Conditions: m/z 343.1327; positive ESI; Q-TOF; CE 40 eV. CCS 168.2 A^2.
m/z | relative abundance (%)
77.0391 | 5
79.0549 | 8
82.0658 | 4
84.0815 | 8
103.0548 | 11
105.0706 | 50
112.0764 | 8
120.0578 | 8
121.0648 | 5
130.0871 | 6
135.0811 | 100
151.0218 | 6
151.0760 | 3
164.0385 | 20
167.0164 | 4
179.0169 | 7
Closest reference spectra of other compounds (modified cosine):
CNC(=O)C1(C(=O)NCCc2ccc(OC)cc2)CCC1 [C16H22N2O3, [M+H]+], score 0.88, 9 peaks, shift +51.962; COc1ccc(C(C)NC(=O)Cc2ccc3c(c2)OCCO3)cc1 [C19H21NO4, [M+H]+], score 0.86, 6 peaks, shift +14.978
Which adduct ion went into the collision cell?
[M+H]+
Possible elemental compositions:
C15H22N2O5S (+1.4 ppm), C9H20F5N4O2P (+3.0 ppm), C17H23ClO5 (+5.9 ppm); 75 CHNOPSFCl formulas within 10 ppm
Which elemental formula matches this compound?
C15H22N2O5S
Major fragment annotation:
164.0385 C5H10NO3S+; 135.0811 C9H11O+; 105.0706 C8H9+
Canonical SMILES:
COc1cccc(CCNS(=O)(=O)N2CCC(C(=O)O)CC2)c1
Name:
1-{[2-(3-methoxyphenyl)ethyl]sulfamoyl}piperidine-4-carboxylic acid
